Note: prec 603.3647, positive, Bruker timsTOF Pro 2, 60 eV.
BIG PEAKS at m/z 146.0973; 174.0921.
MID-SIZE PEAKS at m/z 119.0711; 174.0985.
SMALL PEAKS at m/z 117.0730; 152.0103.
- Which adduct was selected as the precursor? [2M+H]+
- Formula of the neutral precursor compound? C17H23N3O2
- Major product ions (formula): 174.0921 C11H12NO+; 146.0973 C10H12N+
- Assigned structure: CC1NC(=O)CCC1NC(=O)c1cc(C2CC2)[nH]c1C1CC1
